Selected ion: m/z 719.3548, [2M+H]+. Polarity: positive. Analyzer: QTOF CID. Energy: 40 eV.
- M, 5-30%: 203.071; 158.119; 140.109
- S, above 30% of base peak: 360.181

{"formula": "C20H25NO5", "fragments": "360.181 C20H26NO5+; 203.071 C12H11O3+; 158.119 C8H16NO2+", "smiles": "O=C(O)CCC1CCCCN1C(=O)C1CC1c1ccc2c(c1)OCCO2"}
